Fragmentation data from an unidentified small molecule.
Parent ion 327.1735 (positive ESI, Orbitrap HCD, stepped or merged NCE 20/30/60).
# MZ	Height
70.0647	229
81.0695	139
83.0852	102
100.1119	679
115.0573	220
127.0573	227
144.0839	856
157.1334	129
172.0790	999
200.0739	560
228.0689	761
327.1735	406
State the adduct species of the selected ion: [M+H]+. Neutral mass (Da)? 326.1664. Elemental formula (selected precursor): C16H27N2O3S+. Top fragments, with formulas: 228.0689 C10H14NO3S+, 172.0790 C8H14NOS+, 144.0839 C7H14NS+. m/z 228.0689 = C10H14NO3S+. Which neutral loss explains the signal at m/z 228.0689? C6H13N. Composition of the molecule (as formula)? C16H26N2O3S. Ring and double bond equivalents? 5. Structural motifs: amide, imide, thioether. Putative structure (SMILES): CCC1SC(CC)C(=O)N(CC(=O)NC2CCCCC2)C1=O.
